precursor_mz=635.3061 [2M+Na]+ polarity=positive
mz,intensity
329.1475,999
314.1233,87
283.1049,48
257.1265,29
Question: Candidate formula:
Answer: C16H22N2O4
Question: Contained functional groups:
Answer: amide; methoxy; carbamate; benzene ring
Question: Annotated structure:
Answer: CCOC(=O)NCCC(=O)Nc1c(OC)ccc2c1CCC2
Question: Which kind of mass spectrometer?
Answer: Bruker timsTOF Pro 2
Question: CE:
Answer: 60 eV
Question: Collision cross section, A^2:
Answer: 239.5
